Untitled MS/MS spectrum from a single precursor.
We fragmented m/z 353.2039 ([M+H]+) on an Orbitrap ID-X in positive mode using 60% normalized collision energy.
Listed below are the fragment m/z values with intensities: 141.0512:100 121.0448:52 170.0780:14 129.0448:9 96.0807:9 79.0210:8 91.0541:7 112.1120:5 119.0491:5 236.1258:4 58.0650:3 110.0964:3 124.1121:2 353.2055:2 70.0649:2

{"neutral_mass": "352.1962", "precursor_ion": "C19H27F2N2O2+", "fragments": "170.0780 C9H10F2N+, 141.0512 C8H7F2+, 121.0448 C8H6F+", "diagnostic_ions": "91.0541 = benzyl/tropylium", "formula": "C19H26F2N2O2", "rdbe": "7", "groups": "lactam; tertiary amine; benzene ring; piperidine; morpholine; aryl fluoride", "smiles": "CCN1CC2(CCN(CCc3cc(F)ccc3F)CC2)OC(C)C1=O"}
